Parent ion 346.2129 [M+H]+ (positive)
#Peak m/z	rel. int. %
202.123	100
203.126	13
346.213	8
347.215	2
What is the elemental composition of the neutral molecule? C19H27N3O3. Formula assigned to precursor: C19H28N3O3+. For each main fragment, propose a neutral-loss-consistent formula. 202.123 C13H16NO+. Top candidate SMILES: COCC(=O)NC1CN(C(=O)c2ccc(N3CCCCCC3)cc2)C1. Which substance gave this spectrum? N-{1-[4-(azepan-1-yl)benzoyl]azetidin-3-yl}-2-methoxyacetamide. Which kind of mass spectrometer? Bruker timsTOF Pro 2. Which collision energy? 20 eV. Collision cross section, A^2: 192.1.
